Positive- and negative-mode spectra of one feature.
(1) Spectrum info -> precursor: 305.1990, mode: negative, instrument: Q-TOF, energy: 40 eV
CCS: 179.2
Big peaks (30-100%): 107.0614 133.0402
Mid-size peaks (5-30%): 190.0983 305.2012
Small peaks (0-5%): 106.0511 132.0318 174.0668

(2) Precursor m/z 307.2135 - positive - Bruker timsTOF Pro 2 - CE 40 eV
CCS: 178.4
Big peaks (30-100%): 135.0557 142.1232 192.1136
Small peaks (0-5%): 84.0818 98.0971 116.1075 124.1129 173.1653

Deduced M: 306.2063 from 305.1990 as [M-H]-; 306.2062 from 307.2135 as [M+H]+.
1. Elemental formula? C16H26N4O2
2. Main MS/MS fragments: from the [M-H]- precursor, 190.0983 C10H12N3O-, 133.0402 C7H5N2O-, 132.0318 C7H4N2O-, 107.0614 C6H7N2-
3. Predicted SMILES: Cc1cnccc1NC(=O)N(C)CCN1CC(C)OC(C)C1
